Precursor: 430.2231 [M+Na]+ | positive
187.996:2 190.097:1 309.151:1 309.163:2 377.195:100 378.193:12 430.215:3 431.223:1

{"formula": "C23H29N5O2", "precursor_ion": "C23H29N5NaO2+", "smiles": "C(=O)(CCc1c(C)nn(CCC#N)c1C)NCCC(=O)N1CCCc2ccccc21", "instrument": "Bruker timsTOF Pro 2", "collision_energy": "40 eV", "ccs": "200.3"}
